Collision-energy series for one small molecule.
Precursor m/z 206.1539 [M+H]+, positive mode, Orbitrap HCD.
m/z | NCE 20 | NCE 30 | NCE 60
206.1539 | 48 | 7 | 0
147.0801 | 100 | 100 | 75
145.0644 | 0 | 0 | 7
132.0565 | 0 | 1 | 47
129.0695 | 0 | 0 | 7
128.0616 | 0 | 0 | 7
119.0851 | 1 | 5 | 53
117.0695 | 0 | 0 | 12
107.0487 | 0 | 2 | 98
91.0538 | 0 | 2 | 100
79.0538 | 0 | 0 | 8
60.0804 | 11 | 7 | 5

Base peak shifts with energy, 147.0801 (C10H11O+) first, then 91.0538 (C7H7+) at the top of the ramp.
{"fragments": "147.0801 C10H11O+, 132.0565 C9H8O+, 119.0851 C9H11+, 117.0695 C9H9+, 107.0487 C7H7O+, 91.0538 C7H7+, 60.0804 C3H10N+", "formula": "C13H19NO", "smiles": "CCCNC1CCc2c(O)cccc2C1"}
